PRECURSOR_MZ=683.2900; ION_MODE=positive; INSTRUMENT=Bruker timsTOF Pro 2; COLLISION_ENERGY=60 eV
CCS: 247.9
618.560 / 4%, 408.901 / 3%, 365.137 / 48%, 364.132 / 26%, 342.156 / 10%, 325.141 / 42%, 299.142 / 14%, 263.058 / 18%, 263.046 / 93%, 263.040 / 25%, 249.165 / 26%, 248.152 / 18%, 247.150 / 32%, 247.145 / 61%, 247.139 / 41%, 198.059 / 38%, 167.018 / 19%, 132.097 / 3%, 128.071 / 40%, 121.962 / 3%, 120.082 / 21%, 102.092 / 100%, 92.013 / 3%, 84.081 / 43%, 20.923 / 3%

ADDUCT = [2M+H]+
FORMULA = C15H23N3O4S
FRAGMENTS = 247.145 C14H19N2O2+; 198.059 C9H12NO2S+; 128.071 C6H10NO2+; 120.082 C8H10N+; 102.092 C5H12NO+; 84.081 C5H10N+
DIAGNOSTIC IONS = 84.081 = tetrahydropyridinium (piperidine type)
NAME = 4-hydroxy-N-({4-[(methylsulfamoyl)methyl]phenyl}methyl)piperidine-1-carboxamide
SMILES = CNS(=O)(=O)Cc1ccc(CNC(=O)N2CCC(O)CC2)cc1
